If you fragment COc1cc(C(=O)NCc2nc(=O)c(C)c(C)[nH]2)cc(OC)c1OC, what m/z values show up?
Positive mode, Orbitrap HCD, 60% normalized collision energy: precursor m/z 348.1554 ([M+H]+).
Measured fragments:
**s (above 30% of base peak)** 195.0650	152.0465	139.0751
**m (5-30%)** 167.0702	124.0516	79.0540	109.0646	81.0332	122.0360	96.0567	81.0696	95.0488
